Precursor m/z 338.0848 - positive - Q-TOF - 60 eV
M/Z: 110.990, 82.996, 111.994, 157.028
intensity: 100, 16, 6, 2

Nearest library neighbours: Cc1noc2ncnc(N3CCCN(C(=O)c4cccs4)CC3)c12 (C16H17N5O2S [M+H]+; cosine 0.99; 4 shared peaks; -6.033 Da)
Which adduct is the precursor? [M+H]+
Candidate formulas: C11H16F5NO3S (+1.2 ppm), C10H15F4NO7 (-2.8 ppm), C14H16ClN5OS (+3.3 ppm); 86 CHNOPSFCl formulas within 10 ppm
What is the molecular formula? C14H16ClN5OS
Give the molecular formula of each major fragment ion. 110.990 C5H3OS+, 82.996 C4H3S+
Proposed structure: Nc1ncnc(N2CCCN(C(=O)c3ccsc3)CC2)c1Cl
